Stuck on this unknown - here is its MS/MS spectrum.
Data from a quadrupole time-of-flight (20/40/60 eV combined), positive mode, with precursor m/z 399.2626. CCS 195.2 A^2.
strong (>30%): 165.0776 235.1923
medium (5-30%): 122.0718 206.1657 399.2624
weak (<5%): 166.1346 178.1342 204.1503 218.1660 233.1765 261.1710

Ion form [M+H]+; neutral M computed as 399.2626 - 1.0073 = 398.2553.
46 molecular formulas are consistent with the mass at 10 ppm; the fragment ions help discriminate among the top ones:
C17H31FN8O2 -0.2 ppm, 100%
C18H35N6O2P -1.5 ppm, 100%
C20H30N8O +2.7 ppm, 100%
C20H38N4S2 +3.9 ppm, 100%
C24H34N2O3 -4.1 ppm, 100%
The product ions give C20H30N8O and C20H38N4S2 the same support; formula: C20H30N8O (+2.7 ppm, RDBE 10).
Here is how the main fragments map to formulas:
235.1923 C13H23N4+, loss of C7H8N4O
233.1765 C13H21N4+, loss of C7H10N4O
206.1657 C12H20N3+, loss of C8H11N5O
204.1503 C12H18N3+, loss of C8H13N5O
165.0776 C7H9N4O+, loss of C13H22N4
122.0718 C6H8N3+, loss of C14H23N5O
Taken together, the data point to O=C(NCc1nnc2n1CCC2)N1CCCC(c2n[nH]c(C3CCCCC3)n2)C1 (C20H30N8O).
